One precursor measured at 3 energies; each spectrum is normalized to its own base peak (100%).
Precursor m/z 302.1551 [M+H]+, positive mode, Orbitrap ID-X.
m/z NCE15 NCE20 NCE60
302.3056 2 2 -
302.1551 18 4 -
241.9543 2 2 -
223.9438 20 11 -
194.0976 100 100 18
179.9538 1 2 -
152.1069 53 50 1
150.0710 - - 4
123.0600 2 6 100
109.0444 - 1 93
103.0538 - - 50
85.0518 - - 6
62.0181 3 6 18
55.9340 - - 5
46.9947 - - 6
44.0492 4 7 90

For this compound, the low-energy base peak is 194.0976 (C11H13FNO+) and the high-energy base peak is 123.0600 (C8H8F+).
Which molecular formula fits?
C18H20FNO2
Annotated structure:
c1(F)ccccc1CCC(=O)NCCOc1ccc(C)cc1
